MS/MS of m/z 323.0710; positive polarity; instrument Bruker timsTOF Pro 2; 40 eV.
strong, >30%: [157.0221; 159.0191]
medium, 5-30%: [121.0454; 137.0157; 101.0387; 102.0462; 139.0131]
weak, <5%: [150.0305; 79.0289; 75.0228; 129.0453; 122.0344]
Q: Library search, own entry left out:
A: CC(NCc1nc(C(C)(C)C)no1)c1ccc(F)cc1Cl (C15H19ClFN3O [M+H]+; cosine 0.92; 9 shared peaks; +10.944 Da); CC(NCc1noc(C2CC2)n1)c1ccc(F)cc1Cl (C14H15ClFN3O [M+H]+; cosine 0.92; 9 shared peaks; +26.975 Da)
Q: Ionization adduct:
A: [M+H]+
Q: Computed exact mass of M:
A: 322.0633
Q: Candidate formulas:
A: C14H12ClFN4O2 (+1.4 ppm), C10H17ClF2O7 (+2.0 ppm), C8H12F5N4O2P (+6.0 ppm), C9H12F2N6O3S (-7.0 ppm); 96 CHNOPSFCl formulas within 10 ppm
Q: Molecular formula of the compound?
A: C14H12ClFN4O2
Q: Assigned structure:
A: NC(=O)c1nccnc1C(=O)NCCc1ccc(F)cc1Cl
